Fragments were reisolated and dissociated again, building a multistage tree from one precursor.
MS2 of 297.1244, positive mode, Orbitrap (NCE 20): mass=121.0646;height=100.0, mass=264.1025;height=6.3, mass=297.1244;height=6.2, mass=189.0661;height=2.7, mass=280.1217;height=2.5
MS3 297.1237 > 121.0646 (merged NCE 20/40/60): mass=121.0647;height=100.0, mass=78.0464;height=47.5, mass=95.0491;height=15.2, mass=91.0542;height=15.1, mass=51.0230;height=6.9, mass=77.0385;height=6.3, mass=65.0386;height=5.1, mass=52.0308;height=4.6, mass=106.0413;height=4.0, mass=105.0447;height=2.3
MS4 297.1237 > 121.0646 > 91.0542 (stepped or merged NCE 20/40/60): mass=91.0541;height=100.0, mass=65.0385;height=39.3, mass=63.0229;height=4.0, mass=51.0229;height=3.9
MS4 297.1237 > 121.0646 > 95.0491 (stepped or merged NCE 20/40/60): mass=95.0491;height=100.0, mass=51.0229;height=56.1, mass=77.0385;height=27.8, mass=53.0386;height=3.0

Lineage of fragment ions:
C17H17N2O3+ -(C9H8N2O2)-> C8H9O+ -(CH2O)-> C7H7+
C17H17N2O3+ -(C9H8N2O2)-> C8H9O+ -(C2H2)-> C6H7O+
adduct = [M+H]+
formula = C17H16N2O3
smiles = COc1ccc(Cn2ccc3ccc(C(=O)NO)cc32)cc1
